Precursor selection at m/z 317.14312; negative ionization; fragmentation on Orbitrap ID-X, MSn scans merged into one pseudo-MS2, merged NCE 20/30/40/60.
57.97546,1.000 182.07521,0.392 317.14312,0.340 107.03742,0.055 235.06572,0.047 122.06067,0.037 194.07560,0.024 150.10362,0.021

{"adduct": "[M-H]-", "formula": "C16H22N4OS", "fragments": "235.06572 C10H11N4OS-; 182.07521 C8H12N3S-; 122.06067 C7H8NO-", "groups": "methoxy, aniline nitrogen, benzene ring", "smiles": "[nH]1nc(CNc2cccc(OC)c2)n(C2CCCCC2)c1=S"}
